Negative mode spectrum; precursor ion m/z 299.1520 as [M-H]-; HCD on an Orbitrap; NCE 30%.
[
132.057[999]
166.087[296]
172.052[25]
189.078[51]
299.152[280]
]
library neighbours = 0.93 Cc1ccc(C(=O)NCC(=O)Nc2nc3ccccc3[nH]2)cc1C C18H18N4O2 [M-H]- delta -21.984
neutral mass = 300.1586
candidate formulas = C8H22ClFN8O (+1.2 ppm), C16H20N4O2 (+2.2 ppm), C12H25FO7 (+2.8 ppm), C14H25N2O3P (-3.3 ppm), C13H24ClF3N2 (+4.2 ppm); 12 CHNOPSFCl formulas within 5 ppm
formula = C16H20N4O2
fragments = 189.078 C9H9N4O-, 166.087 C9H12NO2-, 132.057 C7H6N3-
groups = amide; benzene ring; imidazole
smiles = O=C(NCC(=O)Nc1nc2ccccc2[nH]1)C1CCCCC1
